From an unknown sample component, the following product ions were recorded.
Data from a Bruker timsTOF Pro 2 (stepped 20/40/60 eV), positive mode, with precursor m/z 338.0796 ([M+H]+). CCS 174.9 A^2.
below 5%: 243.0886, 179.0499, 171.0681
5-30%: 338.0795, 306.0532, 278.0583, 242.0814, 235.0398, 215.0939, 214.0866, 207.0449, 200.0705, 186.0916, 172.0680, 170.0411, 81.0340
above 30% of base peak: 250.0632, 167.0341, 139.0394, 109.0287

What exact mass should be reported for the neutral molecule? 337.0717
Deduce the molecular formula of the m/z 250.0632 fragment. C13H13ClNO2+
Write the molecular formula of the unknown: C16H16ClNO5
Which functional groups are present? ester, amide, methoxy, benzene ring, furan, aryl chloride
Compound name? methyl 2-{3-[(3-chloro-4-methoxyphenyl)(methyl)carbamoyl]furan-2-yl}acetate
SMILES: COC(=O)Cc1occc1C(=O)N(C)c1ccc(OC)c(Cl)c1
